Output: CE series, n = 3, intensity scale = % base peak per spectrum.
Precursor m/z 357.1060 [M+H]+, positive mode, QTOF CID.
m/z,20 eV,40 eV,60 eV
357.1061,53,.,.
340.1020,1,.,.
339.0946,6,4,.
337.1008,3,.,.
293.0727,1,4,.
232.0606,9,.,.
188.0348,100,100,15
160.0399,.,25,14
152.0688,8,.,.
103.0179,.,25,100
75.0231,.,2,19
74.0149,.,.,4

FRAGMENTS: 160.0399 C9H6NO2+, 103.0179 C7H3O+, 75.0231 C6H3+
FORMULA: C16H15F3N2O4
SMILES: C1(C)OCCN(C(=O)c2ccc3c(c2)C(=O)N(C)C3=O)C1C(F)(F)F
